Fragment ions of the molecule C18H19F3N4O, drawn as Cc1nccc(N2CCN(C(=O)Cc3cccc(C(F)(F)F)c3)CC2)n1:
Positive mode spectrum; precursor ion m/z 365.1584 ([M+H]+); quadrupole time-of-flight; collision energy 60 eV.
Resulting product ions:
159.042 (100) "C8H6F3+"
136.088 (78)
95.061 (27) "C5H7N2+"
109.076 (25) "C6H9N2+"
165.052 (22)
123.079 (20)
110.072 (18)
94.053 (18) "C5H6N2+"
109.046 (13)
122.072 (12)
256.096 (11) "C13H13F3NO+"
185.058 (10)
179.130 (7)
150.103 (6) "C8H12N3+"
108.069 (6)
93.046 (5)
69.046 (5)
177.114 (5)
